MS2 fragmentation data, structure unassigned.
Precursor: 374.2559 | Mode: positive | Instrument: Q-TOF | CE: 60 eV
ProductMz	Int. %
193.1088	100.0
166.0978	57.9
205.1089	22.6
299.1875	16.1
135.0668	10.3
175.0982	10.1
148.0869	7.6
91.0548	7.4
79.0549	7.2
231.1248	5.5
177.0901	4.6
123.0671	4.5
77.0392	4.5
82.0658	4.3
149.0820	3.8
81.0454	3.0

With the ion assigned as [M+H]+, the free molecule has mass 374.2559 - 1.0073 = 373.2486.
The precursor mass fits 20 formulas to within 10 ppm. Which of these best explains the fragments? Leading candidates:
C18H36N3O3P -2.2 ppm, 95%
C20H31N5O2 +2.3 ppm, 100%
C18H30F3N5 +8.8 ppm, 96%
C20H31N5O2 accounts for the largest share of fragment intensity and is selected (+2.3 ppm, RDBE 8).
Annotated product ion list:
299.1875 C17H23N4O+, loss of C3H9NO
205.1089 C10H13N4O+, loss of C10H19NO
193.1088 C9H13N4O+, loss of C11H19NO
175.0982 C9H11N4+, loss of C11H21NO2
166.0978 C8H12N3O+, loss of C12H20N2O
148.0869 C8H10N3+, loss of C12H22N2O2
135.0668 C6H7N4+, loss of C14H25NO2
91.0548 C7H7+, loss of C13H25N5O2
79.0549 C6H7+, loss of C14H25N5O2
Fragment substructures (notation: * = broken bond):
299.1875 *C1CC(*)N(c2cc(NCC3(C4=CCOCC4)CC3)ncn2)C1
166.0978 *c1cc(N2CC(O)CC2*)ncn1
148.0869 *c1cc(NCC2(*)CC2)ncn1
Structure: CN(C)CC1CC(O)CN1c1cc(NCC2(C3=CCOCC3)CC2)ncn1 (C20H31N5O2).
